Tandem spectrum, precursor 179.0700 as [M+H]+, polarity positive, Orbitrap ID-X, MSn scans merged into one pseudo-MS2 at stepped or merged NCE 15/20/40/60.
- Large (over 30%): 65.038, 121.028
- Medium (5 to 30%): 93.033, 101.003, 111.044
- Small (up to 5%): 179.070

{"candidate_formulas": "C8H12F2S (-0.3 ppm), C10H10O3 (-1.5 ppm), C5H11ClN4O (+3.3 ppm)", "formula": "C10H10O3", "precursor_ion": "C10H11O3+", "rdbe": "6", "name": "2-CYCLOPROPOXYBENZOIC ACID", "smiles": "O=C(O)c1ccccc1OC1CC1"}
